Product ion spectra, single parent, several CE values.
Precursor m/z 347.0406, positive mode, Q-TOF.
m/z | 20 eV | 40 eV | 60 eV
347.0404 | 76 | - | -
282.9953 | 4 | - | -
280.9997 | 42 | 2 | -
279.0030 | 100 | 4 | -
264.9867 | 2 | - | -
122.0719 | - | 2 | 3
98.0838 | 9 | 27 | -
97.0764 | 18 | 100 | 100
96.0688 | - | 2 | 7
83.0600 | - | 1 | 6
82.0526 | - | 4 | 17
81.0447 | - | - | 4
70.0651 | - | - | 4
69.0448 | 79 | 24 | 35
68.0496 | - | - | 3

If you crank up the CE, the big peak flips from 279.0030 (C9H12ClN2O2S2+) to 97.0764 (C5H9N2+).
{"adduct": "[M+H]+", "formula": "C12H15ClN4O2S2", "name": "4-[(5-chlorothiophen-2-yl)sulfonyl]-2-(1H-imidazol-2-yl)-1-methylpiperazine", "smiles": "O=S(=O)(c1ccc(Cl)s1)N1CCN(C)C(c2ncc[nH]2)C1"}
